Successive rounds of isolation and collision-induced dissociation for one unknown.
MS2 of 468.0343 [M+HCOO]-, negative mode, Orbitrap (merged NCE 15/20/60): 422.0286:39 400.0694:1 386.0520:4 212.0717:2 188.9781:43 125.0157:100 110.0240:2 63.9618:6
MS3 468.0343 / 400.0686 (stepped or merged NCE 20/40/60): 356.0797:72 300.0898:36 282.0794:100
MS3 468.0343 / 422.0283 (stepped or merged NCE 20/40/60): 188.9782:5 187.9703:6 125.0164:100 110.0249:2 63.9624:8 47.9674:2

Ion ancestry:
C20H19ClNO6S2-, minus CH2O2 gives C19H17ClNO4S2-
1. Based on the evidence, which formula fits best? C19H18ClNO4S2
2. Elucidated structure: C(Cc1cccs1)NC(=O)c1ccc(CS(=O)(=O)Cc2ccccc2Cl)o1
